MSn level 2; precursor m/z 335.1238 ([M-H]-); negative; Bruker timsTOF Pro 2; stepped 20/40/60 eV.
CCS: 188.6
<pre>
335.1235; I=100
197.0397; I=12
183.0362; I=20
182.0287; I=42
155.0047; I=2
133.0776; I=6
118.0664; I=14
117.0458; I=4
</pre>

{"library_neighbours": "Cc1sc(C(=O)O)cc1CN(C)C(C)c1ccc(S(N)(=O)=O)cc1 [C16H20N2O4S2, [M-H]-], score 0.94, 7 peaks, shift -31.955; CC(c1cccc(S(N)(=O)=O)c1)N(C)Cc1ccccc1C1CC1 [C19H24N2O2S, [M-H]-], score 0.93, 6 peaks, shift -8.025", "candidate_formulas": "C17H21FN2O2S (+0.9 ppm), C16H20N2O6 (-3.2 ppm), C15H20F4N2S (+8.2 ppm); 64 CHNOPSFCl formulas within 10 ppm", "formula": "C17H21FN2O2S", "fragments": "182.0287 C8H8NO2S-; 118.0664 C8H8N-", "smiles": "Cc1ccc(F)cc1CN(C)C(C)c1ccc(S(N)(=O)=O)cc1", "name": "4-(1-{[(5-fluoro-2-methylphenyl)methyl](methyl)amino}ethyl)benzene-1-sulfonamide"}
